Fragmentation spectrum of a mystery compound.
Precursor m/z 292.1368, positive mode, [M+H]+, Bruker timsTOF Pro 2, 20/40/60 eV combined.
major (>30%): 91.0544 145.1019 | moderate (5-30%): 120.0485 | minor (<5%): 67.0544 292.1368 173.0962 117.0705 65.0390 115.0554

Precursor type [M+H]+; M(neutral) = 292.1368 - 1.0073 = 291.1295 Da.
Of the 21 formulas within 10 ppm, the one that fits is C16H21NO2S (+0.8 ppm, RDBE 7).
Subformula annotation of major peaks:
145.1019 C11H13+, loss of C5H9NO2S
120.0485 C4H10NOS+, loss of C12H12O
91.0544 C7H7+, loss of C9H15NO2S; benzyl/tropylium
67.0544 C5H7+, loss of C11H15NO2S
Here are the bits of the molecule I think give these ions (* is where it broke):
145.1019 *C1(Cc2ccccc2)CCC1
120.0485 *N1CCS(=O)CC1
91.0544 *Cc1ccccc1
67.0544 *CC1(*)CCC1
Structure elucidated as O=C(N1CCS(=O)CC1)C1(Cc2ccccc2)CCC1; its formula is C16H21NO2S.
